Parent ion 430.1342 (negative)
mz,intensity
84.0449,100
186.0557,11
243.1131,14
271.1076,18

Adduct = [M+Cl]-
Neutral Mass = 395.1645
Candidate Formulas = C23H26NO3P (-0.6 ppm), C22H22FN3O3 (+0.7 ppm), C10H25F3N7O4P (-2.5 ppm), C17H23ClFN7O (+2.9 ppm); 49 CHNOPSFCl formulas within 5 ppm
Formula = C22H22FN3O3
Smiles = c1cc(NC(=O)C2CC(=O)N(c3ccccc3F)C2)ccc1CN1CCCC1=O
Instrument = Orbitrap ID-X
Collision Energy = NCE 60
